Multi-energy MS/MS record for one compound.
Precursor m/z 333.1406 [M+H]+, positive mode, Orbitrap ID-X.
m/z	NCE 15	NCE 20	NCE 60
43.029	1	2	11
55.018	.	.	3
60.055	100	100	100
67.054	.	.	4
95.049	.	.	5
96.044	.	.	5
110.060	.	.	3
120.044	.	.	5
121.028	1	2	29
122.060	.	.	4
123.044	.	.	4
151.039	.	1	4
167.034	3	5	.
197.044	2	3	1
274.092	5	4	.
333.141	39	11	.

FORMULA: C12H20N4O7
CLASS: Organic acids and derivatives > Carboxylic acids and derivatives > Carboxylic acid derivatives
NAME: Zanamivir
SMILES: CC(=O)NC1C(N=C(N)N)C=C(C(=O)O)OC1C(O)C(O)CO
